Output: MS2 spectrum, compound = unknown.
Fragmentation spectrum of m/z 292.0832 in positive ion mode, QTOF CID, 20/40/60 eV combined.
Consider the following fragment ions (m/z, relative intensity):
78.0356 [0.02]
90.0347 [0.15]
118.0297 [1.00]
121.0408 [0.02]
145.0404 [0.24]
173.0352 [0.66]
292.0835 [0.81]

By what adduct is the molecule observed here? [M+H]+. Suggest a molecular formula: C15H9N5O2. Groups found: benzene ring; pyridine; pyrimidine. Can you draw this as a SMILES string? O=c1[nH]cnc2cc(-c3nc(-c4ccccn4)no3)ccc12. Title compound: 7-[3-(pyridin-2-yl)-1,2,4-oxadiazol-5-yl]-3,4-dihydroquinazolin-4-one.
